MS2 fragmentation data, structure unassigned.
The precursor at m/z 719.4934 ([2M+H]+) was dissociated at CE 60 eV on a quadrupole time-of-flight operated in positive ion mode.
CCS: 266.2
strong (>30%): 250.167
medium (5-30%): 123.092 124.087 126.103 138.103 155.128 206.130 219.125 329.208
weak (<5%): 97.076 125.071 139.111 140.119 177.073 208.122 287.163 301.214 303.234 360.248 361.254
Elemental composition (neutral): C18H29N7O. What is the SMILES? CCCn1c(C)nnc1CNC1CC(=O)N(C)C1c1c(C)nn(C)c1C.
